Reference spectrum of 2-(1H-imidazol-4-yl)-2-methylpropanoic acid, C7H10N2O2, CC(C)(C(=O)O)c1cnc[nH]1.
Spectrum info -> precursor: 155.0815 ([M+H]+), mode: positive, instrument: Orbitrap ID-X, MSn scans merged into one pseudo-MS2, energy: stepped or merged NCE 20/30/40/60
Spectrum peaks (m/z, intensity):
intense [> 30 %]: [109.076 [C6H9N2+]]
moderate [5–30 %]: [81.045 [C4H5N2+] 155.081 [C7H11N2O2+] 69.045 [C3H5N2+] 82.065 67.042]
faint [≤ 5 %]: [55.054 [C4H7+] 80.049 [C5H6N+]]
